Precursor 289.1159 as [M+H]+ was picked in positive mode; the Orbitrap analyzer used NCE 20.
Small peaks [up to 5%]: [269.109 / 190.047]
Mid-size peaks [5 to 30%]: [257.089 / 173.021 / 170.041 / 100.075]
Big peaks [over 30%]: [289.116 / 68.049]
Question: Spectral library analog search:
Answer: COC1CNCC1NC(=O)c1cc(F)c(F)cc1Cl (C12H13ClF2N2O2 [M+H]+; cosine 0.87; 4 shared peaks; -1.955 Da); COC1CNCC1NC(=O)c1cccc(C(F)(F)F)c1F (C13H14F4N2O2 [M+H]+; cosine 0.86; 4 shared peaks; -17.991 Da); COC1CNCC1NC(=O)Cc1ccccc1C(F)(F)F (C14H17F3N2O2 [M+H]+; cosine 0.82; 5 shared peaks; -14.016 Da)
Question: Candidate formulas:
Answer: C13H15F3N2O2 (+0.2 ppm), C16H17FN2S (-3.6 ppm), C10H16F4N2O3 (-3.8 ppm); 18 CHNOPSFCl formulas within 5 ppm
Question: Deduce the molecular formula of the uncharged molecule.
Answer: C13H15F3N2O2
Question: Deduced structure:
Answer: COC1CNCC1NC(=O)c1ccccc1C(F)(F)F
